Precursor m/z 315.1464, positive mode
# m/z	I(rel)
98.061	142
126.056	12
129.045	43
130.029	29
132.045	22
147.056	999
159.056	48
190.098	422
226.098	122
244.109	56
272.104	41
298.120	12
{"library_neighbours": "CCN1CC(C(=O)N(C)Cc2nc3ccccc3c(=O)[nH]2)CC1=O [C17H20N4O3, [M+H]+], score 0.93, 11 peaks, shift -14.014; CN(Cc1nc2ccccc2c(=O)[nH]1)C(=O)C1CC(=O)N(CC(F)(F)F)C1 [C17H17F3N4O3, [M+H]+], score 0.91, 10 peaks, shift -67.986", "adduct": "[M+H]+", "formula": "C16H18N4O3", "precursor_ion": "C16H19N4O3+", "smiles": "CN1CC(C(=O)N(C)Cc2nc3ccccc3c(=O)[nH]2)CC1=O", "instrument": "Bruker timsTOF Pro 2", "collision_energy": "40 eV"}
